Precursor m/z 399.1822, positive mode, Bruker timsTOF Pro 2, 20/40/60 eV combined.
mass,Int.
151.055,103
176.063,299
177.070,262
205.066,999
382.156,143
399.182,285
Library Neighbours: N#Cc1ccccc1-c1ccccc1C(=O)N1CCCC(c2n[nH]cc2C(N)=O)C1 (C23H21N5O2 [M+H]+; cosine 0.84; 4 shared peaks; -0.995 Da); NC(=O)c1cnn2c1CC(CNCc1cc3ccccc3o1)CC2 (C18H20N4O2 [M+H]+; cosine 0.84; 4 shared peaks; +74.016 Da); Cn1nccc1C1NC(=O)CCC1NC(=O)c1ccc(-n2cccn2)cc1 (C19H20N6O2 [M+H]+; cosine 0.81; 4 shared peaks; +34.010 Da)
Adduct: [M+H]+
Neutral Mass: 398.1743
Formula: C24H22N4O2
Fragments: 382.156 C24H20N3O2+; 205.066 C15H9O+; 177.070 C14H9+; 176.063 C14H8+
Smiles: NC(=O)c1cc(C2CCCN(C(=O)c3ccc(C#Cc4ccccc4)cc3)C2)n[nH]1
